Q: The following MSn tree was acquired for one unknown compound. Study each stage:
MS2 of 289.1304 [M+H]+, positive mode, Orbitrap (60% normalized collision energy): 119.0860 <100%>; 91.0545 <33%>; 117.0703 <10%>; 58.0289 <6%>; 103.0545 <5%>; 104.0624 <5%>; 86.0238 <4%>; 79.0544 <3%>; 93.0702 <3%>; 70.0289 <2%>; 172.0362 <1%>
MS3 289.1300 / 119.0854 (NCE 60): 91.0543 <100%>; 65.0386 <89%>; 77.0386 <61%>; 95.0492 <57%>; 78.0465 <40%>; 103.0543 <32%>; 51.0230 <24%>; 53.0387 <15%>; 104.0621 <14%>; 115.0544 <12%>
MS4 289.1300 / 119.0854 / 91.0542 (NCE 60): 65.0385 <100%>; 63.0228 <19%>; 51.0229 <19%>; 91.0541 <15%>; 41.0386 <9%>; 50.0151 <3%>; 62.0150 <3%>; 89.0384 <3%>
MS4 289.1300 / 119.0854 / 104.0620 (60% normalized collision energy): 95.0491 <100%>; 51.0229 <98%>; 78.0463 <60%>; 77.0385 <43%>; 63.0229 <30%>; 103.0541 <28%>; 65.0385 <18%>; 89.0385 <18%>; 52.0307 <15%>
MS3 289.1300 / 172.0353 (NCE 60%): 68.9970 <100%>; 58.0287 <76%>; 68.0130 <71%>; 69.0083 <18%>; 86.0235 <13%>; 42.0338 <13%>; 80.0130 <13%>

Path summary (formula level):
C14H17N4O3+, minus C5H6N4O3 gives C9H11+, minus C2H4 gives C7H7+
C14H17N4O3+, minus C5H6N4O3 gives C9H11+, minus CH3 gives C8H8+
1. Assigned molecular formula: C14H16N4O3
2. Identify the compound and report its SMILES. c1cc(C)c(CNC(=O)c2cn(CC(=O)O)nn2)c(C)c1
